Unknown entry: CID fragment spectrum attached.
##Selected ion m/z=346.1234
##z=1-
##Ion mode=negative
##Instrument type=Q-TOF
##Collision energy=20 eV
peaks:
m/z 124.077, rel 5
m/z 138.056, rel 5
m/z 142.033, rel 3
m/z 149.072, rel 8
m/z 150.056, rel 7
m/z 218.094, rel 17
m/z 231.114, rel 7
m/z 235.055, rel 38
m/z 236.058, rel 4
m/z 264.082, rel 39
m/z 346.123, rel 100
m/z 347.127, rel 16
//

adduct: [M-H]-
neutral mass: 347.1304
precursor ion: C17H20N3O3S-
fragments: 264.082 C12H14N3O2S-, 235.055 C11H11N2O2S-, 218.094 C11H12N3O2-
formula: C17H21N3O3S
rdbe: 9
groups: amide, thioether, benzene ring
smiles: c1cc(NC(=O)C2CSCN2C(=O)C2CCC2)ccc1CC(N)=O
